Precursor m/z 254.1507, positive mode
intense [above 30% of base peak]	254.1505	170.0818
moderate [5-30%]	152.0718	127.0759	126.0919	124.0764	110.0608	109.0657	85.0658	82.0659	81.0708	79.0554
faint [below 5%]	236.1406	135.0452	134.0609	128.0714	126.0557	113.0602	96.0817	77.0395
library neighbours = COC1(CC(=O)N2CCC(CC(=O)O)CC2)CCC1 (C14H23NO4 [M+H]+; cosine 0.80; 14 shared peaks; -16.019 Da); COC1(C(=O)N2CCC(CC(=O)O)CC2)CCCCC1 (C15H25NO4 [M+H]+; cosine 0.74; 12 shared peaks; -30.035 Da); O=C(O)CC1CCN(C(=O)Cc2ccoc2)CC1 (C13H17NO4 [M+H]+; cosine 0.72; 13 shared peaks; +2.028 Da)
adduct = [M+H]+
neutral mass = 253.1426
formula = C12H19N3O3
smiles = C1(CC(=O)O)CN(c2nc(C(C)C)no2)CC1C
name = rac-2-[(3R,4R)-4-methyl-1-[3-(propan-2-yl)-1,2,4-oxadiazol-5-yl]pyrrolidin-3-yl]acetic acid
instrument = Bruker timsTOF Pro 2
collision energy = stepped 20/40/60 eV
ccs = 159.5
